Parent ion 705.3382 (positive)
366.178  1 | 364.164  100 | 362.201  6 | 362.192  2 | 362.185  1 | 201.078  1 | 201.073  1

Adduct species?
[2M+Na]+
Formula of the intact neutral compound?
C19H23N3O3
Give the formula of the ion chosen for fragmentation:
C38H46N6NaO6+
What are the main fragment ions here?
364.164 C19H23N3NaO3+
Which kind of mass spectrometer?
Bruker timsTOF Pro 2
Energy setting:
60 eV
CCS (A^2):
269.6
